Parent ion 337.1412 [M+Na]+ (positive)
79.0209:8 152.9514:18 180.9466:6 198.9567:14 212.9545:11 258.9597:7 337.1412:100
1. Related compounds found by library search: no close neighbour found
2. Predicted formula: C19H22O4
3. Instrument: Orbitrap ID-X
4. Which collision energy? merged NCE 20/60
